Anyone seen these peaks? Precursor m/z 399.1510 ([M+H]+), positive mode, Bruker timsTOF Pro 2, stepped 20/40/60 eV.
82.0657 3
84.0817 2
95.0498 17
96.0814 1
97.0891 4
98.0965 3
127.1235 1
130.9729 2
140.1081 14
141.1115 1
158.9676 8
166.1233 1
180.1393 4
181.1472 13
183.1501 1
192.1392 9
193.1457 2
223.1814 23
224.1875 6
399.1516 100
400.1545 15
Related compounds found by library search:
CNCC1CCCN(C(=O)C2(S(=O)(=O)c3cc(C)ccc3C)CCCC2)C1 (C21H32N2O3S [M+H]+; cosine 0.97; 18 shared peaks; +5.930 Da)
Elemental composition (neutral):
C19H27ClN2O3S
Assigned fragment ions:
223.1814 C13H23N2O+; 140.1081 C8H14NO+; 95.0498 C6H7O+
Q: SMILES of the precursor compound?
CNCC1CCCN(C(=O)C2(S(=O)(=O)c3ccc(Cl)cc3)CCCC2)C1
